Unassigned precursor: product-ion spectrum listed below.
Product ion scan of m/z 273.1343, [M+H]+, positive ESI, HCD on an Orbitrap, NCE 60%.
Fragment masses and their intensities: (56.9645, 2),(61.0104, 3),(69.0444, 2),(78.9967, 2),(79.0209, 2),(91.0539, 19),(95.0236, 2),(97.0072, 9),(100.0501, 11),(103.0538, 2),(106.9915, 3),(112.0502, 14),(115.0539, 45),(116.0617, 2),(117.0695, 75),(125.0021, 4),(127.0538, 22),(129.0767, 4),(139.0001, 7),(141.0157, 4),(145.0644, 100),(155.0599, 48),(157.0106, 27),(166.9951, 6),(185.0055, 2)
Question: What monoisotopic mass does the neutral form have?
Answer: 272.1273
Question: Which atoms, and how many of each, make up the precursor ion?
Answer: C14H17N4O2+
Question: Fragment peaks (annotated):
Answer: 145.0644 C10H9O+; 127.0538 C10H7+; 117.0695 C9H9+; 115.0539 C9H7+; 91.0539 C7H7+
Question: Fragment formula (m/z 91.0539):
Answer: C7H7+
Question: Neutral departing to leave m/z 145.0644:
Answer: C4H8N4O
Question: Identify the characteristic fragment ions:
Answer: 91.0539 = benzyl/tropylium
Question: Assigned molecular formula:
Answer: C14H16N4O2
Question: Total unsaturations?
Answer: 9
Question: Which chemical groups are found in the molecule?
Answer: amide; benzene ring
Question: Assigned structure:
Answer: O=C(NCCc1n[nH]c(=O)[nH]1)C1CC1c1ccccc1
